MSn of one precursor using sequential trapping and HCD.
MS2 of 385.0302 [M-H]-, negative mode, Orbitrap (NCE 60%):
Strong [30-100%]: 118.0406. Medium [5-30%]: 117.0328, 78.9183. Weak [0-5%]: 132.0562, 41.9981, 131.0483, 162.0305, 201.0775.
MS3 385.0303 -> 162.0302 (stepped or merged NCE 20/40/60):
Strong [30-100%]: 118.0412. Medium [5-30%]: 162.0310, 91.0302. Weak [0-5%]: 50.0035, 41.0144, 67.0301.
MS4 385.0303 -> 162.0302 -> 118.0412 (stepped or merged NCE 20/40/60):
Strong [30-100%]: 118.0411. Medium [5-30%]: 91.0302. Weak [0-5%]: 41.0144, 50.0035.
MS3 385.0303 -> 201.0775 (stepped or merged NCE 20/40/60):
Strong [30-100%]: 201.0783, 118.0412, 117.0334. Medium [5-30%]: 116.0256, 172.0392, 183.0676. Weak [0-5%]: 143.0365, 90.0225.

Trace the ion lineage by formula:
C17H14BrN4O2- -(C7H5BrO)-> C10H9N4O-
Q: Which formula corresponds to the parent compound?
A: C17H15BrN4O2
Q: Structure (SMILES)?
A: O=C(c1ccc2[nH]cnc2n1)N1CCOC(c2ccc(Br)cc2)C1
